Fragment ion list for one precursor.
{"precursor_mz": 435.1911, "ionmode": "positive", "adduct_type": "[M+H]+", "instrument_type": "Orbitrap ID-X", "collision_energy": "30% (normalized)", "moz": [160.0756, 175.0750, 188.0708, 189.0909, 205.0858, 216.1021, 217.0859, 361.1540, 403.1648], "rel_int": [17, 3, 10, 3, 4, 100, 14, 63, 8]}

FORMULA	C25H26N2O5
SMILES	O=C(c1cc(C)c2ccccc2n1)N1CCc2cc(OC)c(OC)cc2C1CC(=O)OC
